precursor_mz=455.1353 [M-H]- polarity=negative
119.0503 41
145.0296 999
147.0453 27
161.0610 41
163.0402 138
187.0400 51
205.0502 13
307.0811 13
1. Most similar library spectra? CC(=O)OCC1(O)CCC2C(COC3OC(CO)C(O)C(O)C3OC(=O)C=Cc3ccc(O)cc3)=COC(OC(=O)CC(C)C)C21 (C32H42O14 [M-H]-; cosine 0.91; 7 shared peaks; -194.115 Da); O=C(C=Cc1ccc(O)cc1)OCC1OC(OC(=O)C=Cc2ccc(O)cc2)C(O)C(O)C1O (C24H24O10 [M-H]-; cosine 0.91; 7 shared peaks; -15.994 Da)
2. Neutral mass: 456.1420
3. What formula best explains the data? C24H24O9
4. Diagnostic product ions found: 163.0402 = coumarate
5. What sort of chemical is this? Cinnamic acid esters
6. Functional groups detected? ester; phenol; alcohol; glycoside; benzene ring
7. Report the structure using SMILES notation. O=C(C=Cc1ccc(O)cc1)OCC1OC(OC(=O)C=Cc2ccccc2)C(O)C(O)C1O
8. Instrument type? Orbitrap ID-X
9. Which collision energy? NCE 30%
